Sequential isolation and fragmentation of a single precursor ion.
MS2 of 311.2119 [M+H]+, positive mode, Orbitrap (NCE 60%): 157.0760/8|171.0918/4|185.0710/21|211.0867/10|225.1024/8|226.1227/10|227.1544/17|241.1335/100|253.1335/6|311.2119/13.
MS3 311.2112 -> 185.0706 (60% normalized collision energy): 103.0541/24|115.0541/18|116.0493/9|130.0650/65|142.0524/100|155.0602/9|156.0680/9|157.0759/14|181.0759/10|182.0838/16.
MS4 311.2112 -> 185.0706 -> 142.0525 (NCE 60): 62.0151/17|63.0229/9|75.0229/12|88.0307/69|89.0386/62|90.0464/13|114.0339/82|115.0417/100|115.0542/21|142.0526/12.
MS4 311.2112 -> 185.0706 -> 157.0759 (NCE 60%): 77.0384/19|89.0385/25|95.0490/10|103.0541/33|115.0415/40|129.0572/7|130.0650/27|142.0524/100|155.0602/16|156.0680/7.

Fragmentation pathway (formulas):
C20H27N2O+ -(C9H18)-> C11H9N2O+ -(C2H3O)-> C9H6N2+
C20H27N2O+ -(C9H18)-> C11H9N2O+ -(CO)-> C10H9N2+
Formula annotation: C20H26N2O
Propose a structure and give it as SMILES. CCCCCNc1c2c(nc3ccccc13)CC(C)(C)CC2=O
Assigned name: 3,3-dimethyl-9-(pentylamino)-3,4-dihydro-1(2H)-acridinone
